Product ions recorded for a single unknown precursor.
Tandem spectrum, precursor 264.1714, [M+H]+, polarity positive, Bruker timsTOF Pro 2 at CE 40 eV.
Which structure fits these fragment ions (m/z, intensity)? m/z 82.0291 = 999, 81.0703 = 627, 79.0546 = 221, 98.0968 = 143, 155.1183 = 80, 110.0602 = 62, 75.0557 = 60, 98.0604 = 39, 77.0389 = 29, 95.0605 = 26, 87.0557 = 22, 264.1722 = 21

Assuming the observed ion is [M+H]+, M is 264.1714 - 1.0073 = 263.1641 Da.
Elemental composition C14H21N3O2 (+2.8 ppm, RDBE 6), picked from 8 formulas within 10 ppm.
Can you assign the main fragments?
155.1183 C8H15N2O+, loss of C6H7NO
110.0602 C6H8NO+, loss of C8H14N2O
98.0968 C6H12N+, loss of C8H10N2O2
82.0291 C4H4NO+, loss of C10H18N2O
81.0703 C6H9+, loss of C8H13N3O2
79.0546 C6H7+, loss of C8H15N3O2
75.0557 C2H7N2O+, loss of C12H15NO
Explained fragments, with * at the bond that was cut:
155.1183 *N(C)C(=O)NC1CC2CC2C1
110.0602 *Cc1conc1CC
98.0968 *NC1CC2CC2C1
81.0703 *C1CC2CC2C1
Verdict: 3-{bicyclo[3.1.0]hexan-3-yl}-1-[(3-ethyl-1,2-oxazol-4-yl)methyl]-1-methylurea, formula C14H21N3O2, SMILES CCc1nocc1CN(C)C(=O)NC1CC2CC2C1.
